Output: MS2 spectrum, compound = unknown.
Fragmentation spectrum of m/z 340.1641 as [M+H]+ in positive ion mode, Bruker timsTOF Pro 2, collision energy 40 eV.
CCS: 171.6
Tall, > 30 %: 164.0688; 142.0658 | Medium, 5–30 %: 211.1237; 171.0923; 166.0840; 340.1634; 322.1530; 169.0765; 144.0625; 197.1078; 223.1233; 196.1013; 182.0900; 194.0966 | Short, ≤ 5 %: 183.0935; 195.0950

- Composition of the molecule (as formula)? C17H20F3N3O
- Which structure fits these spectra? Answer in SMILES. FC(F)(F)CN1CCC(CNc2nc3ccccc3cc2CO)C1
- Compound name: [2-({[1-(2,2,2-trifluoroethyl)pyrrolidin-3-yl]methyl}amino)quinolin-3-yl]methanol
